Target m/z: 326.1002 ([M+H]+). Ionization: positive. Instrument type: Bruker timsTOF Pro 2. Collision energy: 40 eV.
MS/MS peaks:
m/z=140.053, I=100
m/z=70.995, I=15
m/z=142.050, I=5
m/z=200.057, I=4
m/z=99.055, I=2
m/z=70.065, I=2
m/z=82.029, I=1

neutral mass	325.0919
formula	C14H19N3O2S2
fragments	200.057 C9H14NS2+; 140.053 C7H10NS+; 70.995 C3H3S+
smiles	Cc1cc(NC(=O)C(C)SCc2csc(C(C)C)n2)on1
